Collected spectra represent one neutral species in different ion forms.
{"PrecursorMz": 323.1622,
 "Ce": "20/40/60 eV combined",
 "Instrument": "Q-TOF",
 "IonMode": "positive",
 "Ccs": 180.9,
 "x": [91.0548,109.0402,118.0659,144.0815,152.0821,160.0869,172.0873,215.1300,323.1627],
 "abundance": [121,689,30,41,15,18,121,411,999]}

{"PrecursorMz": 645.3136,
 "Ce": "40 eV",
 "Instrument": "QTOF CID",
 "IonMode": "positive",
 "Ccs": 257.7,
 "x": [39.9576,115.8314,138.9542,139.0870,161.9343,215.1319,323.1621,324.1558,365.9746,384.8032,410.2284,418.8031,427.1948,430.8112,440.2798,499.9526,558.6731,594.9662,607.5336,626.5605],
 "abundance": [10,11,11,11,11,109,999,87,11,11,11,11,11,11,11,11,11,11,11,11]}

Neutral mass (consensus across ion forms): 322.1549 from 323.1622 as [M+H]+; 322.1532 from 645.3136 as [2M+H]+
Which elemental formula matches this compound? C17H18N6O. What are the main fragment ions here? from the [M+H]+ precursor, 215.1300 C12H15N4+; 172.0873 C10H10N3+; 109.0402 C5H5N2O+; 91.0548 C7H7+. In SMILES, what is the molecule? N1(C(=O)c2cc(C)n[nH]2)CCn2c(Cc3ccccc3)nnc2C1.
